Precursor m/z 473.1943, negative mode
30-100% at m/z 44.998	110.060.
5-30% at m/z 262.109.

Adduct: [M+HCOO]-
Formula: C24H24N6O2
Smiles: Cc1ccc(CNC(=O)CCc2nnc3c4cc(-c5ccc(C)c(C)c5)nn4ccn23)o1
Instrument: Orbitrap ID-X
Collision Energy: 60% (normalized)
